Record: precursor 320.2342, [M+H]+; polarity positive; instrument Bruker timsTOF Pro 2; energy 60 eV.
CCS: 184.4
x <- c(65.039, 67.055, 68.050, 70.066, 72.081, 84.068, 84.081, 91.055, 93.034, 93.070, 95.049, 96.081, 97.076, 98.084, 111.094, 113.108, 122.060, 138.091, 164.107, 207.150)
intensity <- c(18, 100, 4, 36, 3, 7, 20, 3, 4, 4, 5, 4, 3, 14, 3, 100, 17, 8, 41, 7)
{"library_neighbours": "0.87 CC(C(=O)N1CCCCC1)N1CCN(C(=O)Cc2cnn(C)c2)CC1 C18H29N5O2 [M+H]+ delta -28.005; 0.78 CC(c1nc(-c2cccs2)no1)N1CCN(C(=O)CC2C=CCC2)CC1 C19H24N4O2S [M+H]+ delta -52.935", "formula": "C18H29N3O2", "precursor_ion": "C18H30N3O2+", "fragments": "164.107 C10H14NO+; 122.060 C7H8NO+; 113.108 C6H13N2+; 98.084 C5H10N2+; 84.081 C5H10N+; 70.066 C4H8N+; 67.055 C5H7+; 65.039 C5H5+", "diagnostic_ions": "84.081 = tetrahydropyridinium (piperidine type)", "smiles": "CC(C(=O)N1CCCCC1)N1CCN(C(=O)C2CC=CC2)CC1"}
